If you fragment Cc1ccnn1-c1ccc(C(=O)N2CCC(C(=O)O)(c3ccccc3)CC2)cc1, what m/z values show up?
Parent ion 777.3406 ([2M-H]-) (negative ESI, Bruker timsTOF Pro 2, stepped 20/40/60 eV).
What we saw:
316.183 : 7 C21H22N3-
342.163 : 7 C22H20N3O-
344.177 : 100 C22H22N3O-
CCS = 292.8
